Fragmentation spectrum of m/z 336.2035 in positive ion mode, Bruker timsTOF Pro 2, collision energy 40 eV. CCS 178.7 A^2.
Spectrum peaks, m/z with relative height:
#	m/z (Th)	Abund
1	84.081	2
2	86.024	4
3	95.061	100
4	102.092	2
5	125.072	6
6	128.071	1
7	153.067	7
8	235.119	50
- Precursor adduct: [M+H]+
- Which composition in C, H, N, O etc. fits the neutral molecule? C16H25N5O3
- Any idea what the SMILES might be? CC1CC(O)CN1C(=O)NC1CCCN(Cc2nccn2C)C1=O
